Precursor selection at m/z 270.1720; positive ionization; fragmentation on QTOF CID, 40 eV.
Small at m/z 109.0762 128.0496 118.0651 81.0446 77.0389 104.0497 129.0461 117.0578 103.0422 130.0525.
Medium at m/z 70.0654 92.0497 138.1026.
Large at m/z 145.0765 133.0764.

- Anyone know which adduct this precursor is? [M+H]+
- Neutral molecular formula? C15H19N5
- Output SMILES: CC(Cn1cccn1)NCc1nc2ccccc2n1C
